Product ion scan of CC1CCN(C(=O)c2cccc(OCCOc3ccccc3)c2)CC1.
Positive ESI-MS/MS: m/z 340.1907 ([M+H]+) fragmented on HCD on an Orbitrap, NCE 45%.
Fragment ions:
strong (>30%): 241.086 [C15H13O3+]
medium (5-30%): 55.054 [C4H7+] 83.085 [C6H11+] 91.054 [C7H7+] 93.070 [C7H9+] 121.028 [C7H5O2+] 121.065 [C8H9O+] 126.091 [C7H12NO+] 147.044 [C9H7O2+] 219.125 [C13H17NO2+] 220.133 [C13H18NO2+] 340.190 [C21H26NO3+]
